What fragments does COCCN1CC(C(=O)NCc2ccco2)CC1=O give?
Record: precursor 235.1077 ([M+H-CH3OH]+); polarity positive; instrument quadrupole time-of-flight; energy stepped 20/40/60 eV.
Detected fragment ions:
81.034,51 [C5H5O+]
82.065,10 [C5H8N+]
110.060,49 [C6H8NO+]
167.083,3 [C8H11N2O2+]
235.109,100 [C12H15N2O3+]
CCS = 153.4
